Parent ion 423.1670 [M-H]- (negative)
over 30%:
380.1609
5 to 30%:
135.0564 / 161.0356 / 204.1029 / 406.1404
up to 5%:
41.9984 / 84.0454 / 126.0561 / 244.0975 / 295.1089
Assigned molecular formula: C22H24N4O5. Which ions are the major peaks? 406.1404 C22H20N3O5-; 380.1609 C21H22N3O4-; 204.1029 C12H14NO2-; 161.0356 C8H5N2O2-; 135.0564 C7H7N2O-; 126.0561 C6H8NO2-. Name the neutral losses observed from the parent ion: H3N (ammonia) to 406.1404, CHNO (isocyanic acid) to 380.1609. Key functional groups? amide; lactam; imide; methoxy; urea; benzene ring. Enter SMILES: COc1ccc(C2C(C(=O)Nc3cccc(C(=O)NC(N)=O)c3)CCC(=O)N2C)cc1. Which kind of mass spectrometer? Orbitrap ID-X. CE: NCE 30%.
